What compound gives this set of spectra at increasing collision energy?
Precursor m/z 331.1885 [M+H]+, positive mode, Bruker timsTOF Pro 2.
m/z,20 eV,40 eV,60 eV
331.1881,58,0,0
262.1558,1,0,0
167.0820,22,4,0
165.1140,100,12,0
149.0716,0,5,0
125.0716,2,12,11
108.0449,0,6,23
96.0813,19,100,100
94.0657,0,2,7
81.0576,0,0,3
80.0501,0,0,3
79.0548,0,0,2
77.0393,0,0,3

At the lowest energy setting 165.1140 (C8H13N4+) is the base peak; at the highest, 96.0813 (C6H10N+) is.
Fragments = 167.0820 C8H11N2O2+; 165.1140 C8H13N4+; 125.0716 C6H9N2O+; 108.0449 C6H6NO+; 96.0813 C6H10N+
Formula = C16H22N6O2
Name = N-{[4-({1-[2-(1H-1,2,4-triazol-1-yl)ethyl]pyrrolidin-3-yl}oxy)pyridin-2-yl]methyl}acetamide
Smiles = CC(=O)NCc1cc(OC2CCN(CCn3cncn3)C2)ccn1
